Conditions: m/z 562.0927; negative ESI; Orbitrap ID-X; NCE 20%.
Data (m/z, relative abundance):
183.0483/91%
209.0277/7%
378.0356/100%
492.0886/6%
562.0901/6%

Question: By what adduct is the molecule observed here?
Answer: [M-H]-
Question: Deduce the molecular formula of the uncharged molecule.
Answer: C25H20F7NO4S
Question: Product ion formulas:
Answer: 492.0886 C22H17F7NO2S-; 209.0277 C10H9O3S-; 183.0483 C9H11O2S-
Question: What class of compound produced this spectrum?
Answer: Biphenyls and derivatives
Question: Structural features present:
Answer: amide; sulfone; alcohol; benzene ring; trifluoromethyl; aryl fluoride
Question: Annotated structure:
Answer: CCS(=O)(=O)c1ccc(CC(=O)Nc2ccc(-c3ccc(C(O)(C(F)(F)F)C(F)(F)F)cc3F)cc2)cc1
